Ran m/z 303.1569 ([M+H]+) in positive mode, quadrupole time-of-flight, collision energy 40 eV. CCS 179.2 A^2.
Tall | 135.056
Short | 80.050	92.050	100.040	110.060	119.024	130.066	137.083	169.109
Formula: C14H18N6O2
Fragments: 137.083 C6H9N4+; 135.056 C7H7N2O+
Groups: methoxy, urea, pyridine, pyrrolidine
Name: rac-(3R,4R)-3-methoxy-N-(2-methylpyridin-4-yl)-4-(1H-1,2,3-triazol-4-yl)pyrrolidine-1-carboxamide
Smiles: n1nc(C2CN(C(=O)Nc3ccnc(C)c3)CC2OC)c[nH]1
